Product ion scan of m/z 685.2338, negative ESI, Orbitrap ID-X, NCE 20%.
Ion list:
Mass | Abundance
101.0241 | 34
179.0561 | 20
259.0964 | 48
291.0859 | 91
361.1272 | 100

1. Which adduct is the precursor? [M-H]-
2. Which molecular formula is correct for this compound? C31H42O17
3. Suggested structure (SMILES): CC=C1C(OC2OC(COC3OC(CO)C(O)C(O)C3O)C(O)C(O)C2O)OC=C(C(=O)OC)C1CC(=O)OCCc1ccc(O)cc1
4. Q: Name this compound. Excelside b
5. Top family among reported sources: Oleaceae
